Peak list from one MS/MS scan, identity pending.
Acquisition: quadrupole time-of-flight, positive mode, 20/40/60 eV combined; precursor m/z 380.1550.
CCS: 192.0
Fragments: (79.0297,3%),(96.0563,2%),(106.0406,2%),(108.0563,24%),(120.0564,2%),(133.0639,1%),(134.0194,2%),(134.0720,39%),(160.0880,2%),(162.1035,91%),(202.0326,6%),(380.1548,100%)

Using [M+H]+, the arithmetic 380.1550 - 1.0073 gives 379.1477 Da for M.
Mass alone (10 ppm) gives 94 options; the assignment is C20H21N5OS, error +2.7 ppm, RDBE 13.
Identify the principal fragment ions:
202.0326 C11H8NOS+, loss of C9H14N4
162.1035 C9H12N3+, loss of C11H10N2OS
134.0720 C7H8N3+, loss of C13H14N2OS
108.0563 C5H6N3+, loss of C15H16N2OS
79.0297 C4H3N2+, loss of C16H19N3OS
Compound: O=C(NC1CCCN(c2ncccn2)C1)c1csc(Cc2ccccc2)n1; Formula: C20H21N5OS
